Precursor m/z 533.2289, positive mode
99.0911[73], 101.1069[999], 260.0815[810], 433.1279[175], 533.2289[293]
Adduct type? [M+H]+
Monoisotopic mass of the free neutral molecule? 532.2198
Molecular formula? C29H27F3N6O
Major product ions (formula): 433.1279 C24H16F3N4O+, 260.0815 C16H10N3O+, 101.1069 C5H13N2+, 99.0911 C5H11N2+
Degree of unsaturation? 18
Resolved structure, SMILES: Cc1ccc(C(=O)Nc2ccc(CN3CCN(C)CC3)c(C(F)(F)F)c2)cc1C#Cc1cnc2[nH]ncc2c1
Which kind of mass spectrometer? Orbitrap ID-X
Energy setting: 20% (normalized)
